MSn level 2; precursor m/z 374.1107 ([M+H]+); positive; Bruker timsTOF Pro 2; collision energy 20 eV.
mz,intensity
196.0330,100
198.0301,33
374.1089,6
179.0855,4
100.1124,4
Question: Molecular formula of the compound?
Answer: C16H21ClFN3O2S
Question: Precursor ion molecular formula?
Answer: C16H22ClFN3O2S+
Question: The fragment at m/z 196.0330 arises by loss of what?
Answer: C6H14N2O2S
Question: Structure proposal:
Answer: O=S(=O)(NCCc1c[nH]c2cc(F)c(Cl)cc12)N1CCCCCC1
Question: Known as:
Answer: N-[2-(5-chloro-6-fluoro-1H-indol-3-yl)ethyl]azepane-1-sulfonamide
